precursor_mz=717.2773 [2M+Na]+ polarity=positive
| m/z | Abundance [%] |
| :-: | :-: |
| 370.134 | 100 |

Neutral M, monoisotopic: 347.1445. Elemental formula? C18H19F2N3O2. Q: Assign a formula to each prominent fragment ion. 370.134 C18H19F2N3NaO2+. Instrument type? Bruker timsTOF Pro 2. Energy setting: stepped 20/40/60 eV. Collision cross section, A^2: 256.0.
